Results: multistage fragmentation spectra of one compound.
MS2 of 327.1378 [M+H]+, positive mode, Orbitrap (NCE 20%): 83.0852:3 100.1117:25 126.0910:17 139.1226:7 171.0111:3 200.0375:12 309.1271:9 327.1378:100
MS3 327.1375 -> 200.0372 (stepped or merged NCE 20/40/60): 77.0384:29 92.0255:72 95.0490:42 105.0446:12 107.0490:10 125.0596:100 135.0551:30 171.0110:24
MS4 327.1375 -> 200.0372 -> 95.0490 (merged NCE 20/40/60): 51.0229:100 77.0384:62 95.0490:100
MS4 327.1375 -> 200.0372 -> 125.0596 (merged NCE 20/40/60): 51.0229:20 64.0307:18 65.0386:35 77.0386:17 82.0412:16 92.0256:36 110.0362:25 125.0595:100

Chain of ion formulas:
C15H23N2O4S+ -(C7H13NO)-> C8H10NO3S+ -(C2H3NO2S)-> C6H7O+
- Which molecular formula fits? C15H22N2O4S
- Any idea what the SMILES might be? COc1cccc(S(=O)(=O)NCC(=O)N2CCCCC2C)c1
